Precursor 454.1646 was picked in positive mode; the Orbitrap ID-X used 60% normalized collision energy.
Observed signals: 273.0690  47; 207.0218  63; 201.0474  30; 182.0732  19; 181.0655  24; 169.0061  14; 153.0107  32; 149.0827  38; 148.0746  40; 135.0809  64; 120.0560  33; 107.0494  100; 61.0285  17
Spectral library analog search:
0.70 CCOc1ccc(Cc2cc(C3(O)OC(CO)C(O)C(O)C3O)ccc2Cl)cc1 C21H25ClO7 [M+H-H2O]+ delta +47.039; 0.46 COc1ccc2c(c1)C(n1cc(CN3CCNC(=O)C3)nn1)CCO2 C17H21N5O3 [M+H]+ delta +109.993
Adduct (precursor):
[M+NH4]+
Exact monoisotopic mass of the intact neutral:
436.1289
Which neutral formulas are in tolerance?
C29H21FOS (+2.4 ppm), C22H25ClO7 (+4.3 ppm), C15H26Cl2N8OS (-4.5 ppm); 129 CHNOPSFCl formulas within 5 ppm
Identify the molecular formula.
C22H25ClO7
Determine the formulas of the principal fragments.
207.0218 C11H8ClO2+, 201.0474 C13H10Cl+, 181.0655 C13H9O+, 135.0809 C9H11O+, 107.0494 C7H7O+
Peaks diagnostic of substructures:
107.0494 = hydroxybenzyl
rdbe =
10
Top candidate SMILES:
CCOc1ccc(Cc2cc(C34OCC(CO)(O3)C(O)C(O)C4O)ccc2Cl)cc1
Name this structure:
Ertugliflozin
